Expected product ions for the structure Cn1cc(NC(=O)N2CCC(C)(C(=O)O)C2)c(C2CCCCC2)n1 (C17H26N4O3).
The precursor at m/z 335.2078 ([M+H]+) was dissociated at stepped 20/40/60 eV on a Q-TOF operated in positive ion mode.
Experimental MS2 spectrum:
**MAJOR [> 30 %]** 335.209 [C17H27N4O3+], 206.129 [C11H16N3O+]
**MODERATE [5–30 %]** 130.087 [C6H12NO2+], 124.051 [C5H6N3O+], 84.082 [C5H10N+], 83.087 [C6H11+]
**MINOR [≤ 5 %]** 112.076 [C6H10NO+]
